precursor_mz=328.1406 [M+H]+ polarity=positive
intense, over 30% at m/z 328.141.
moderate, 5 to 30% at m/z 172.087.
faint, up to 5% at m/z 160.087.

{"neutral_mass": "327.1331", "candidate_formulas": "C16H17N5O3 (+0.6 ppm), C13H21ClF3N3O (+2.4 ppm), C10H18N9O2P (+3.7 ppm), C11H17F4N5O2 (+4.5 ppm), C11H26ClN5S2 (+4.6 ppm); 21 CHNOPSFCl formulas within 5 ppm", "formula": "C16H17N5O3", "fragments": "172.087 C10H10N3+", "smiles": "Cn1nc(-c2cccnc2)cc1CNC(=O)CN1C(=O)CCC1=O", "instrument": "Orbitrap ID-X", "collision_energy": "20% (normalized)"}
